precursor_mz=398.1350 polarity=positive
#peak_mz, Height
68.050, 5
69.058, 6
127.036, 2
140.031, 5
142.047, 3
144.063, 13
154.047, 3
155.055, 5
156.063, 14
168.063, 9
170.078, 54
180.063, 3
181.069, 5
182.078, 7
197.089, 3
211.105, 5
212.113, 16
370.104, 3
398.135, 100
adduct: [M+H]+
neutral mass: 397.1272
formula: C18H21F2N3O3S
fragments: 182.078 C10H10F2N+; 170.078 C9H10F2N+; 168.063 C9H8F2N+; 156.063 C8H8F2N+; 144.063 C7H8F2N+; 140.031 C7H4F2N+; 69.058 C4H7N+; 68.050 C4H6N+
smiles: CCOc1ccc(S(=O)(=O)N2CCCN(c3ccc(F)c(F)c3)CC2)cn1
instrument: Bruker timsTOF Pro 2
collision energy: stepped 20/40/60 eV
ccs: 190.2
